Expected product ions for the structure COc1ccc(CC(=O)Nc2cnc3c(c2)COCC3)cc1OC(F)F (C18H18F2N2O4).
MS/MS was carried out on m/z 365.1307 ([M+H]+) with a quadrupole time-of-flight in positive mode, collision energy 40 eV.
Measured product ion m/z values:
**30-100%** 121.0651 / 121.0766 / 149.0703 / 151.0866
**5-30%** 94.0657 / 105.0337 / 106.0414 / 119.0511 / 133.0764 / 147.0554 / 148.0628 / 150.0789 / 177.0661 / 239.1183 / 253.0969 / 267.1134 / 269.1283 / 297.1241 / 345.1254 / 365.1323
